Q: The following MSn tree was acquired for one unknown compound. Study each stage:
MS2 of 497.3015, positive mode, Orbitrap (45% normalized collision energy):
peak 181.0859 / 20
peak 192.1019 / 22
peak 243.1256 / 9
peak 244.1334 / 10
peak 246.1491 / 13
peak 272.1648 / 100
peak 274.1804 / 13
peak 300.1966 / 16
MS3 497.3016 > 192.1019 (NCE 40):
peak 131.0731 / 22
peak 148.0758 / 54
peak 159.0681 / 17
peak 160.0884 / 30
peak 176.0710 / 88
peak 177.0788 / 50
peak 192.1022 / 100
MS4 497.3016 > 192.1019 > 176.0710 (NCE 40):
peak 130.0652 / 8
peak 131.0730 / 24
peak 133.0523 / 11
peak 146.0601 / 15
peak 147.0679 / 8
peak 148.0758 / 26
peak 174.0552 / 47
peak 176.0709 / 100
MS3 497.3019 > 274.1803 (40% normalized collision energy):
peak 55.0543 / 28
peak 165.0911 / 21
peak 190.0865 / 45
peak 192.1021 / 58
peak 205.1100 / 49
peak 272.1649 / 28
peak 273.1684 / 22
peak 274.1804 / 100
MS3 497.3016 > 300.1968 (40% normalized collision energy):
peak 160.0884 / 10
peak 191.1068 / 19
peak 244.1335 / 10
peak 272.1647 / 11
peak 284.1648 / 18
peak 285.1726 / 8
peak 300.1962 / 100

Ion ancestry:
C29H41N2O5+ -(C18H27NO3)-> C11H14NO2+ -(CH4)-> C10H10NO2+
C29H41N2O5+ -(C12H17NO3)-> C17H24NO2+
C29H41N2O5+ -(C10H15NO3)-> C19H26NO2+
Q: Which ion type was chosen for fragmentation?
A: [M+H]+
Q: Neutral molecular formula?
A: C29H40N2O5
Q: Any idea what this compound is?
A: challenge-213
Q: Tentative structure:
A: CCC1C[N+]2([O-])CCc3cc(OC)c(OC)cc3C2CC1CC1NCCc2cc(OC)c(OC)cc21
